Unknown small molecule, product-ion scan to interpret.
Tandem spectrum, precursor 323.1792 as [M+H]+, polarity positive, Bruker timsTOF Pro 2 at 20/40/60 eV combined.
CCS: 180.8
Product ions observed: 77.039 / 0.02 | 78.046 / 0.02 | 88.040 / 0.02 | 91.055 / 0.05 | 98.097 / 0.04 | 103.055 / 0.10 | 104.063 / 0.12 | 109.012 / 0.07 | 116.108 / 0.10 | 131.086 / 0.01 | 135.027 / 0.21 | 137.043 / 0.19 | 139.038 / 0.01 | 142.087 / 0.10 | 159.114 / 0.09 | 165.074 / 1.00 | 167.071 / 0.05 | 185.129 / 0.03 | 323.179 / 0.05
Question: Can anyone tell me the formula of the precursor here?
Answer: C17H27N2O2S+
Question: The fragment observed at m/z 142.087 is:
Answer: C7H12NO2+
Question: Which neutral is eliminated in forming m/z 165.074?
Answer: C7H14N2O2
Question: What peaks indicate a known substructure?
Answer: 91.055 = benzyl/tropylium
Question: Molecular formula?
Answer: C17H26N2O2S
Question: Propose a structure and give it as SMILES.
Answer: CCSc1ccc(C(C)NC(=O)N2CCCC(CO)C2)cc1
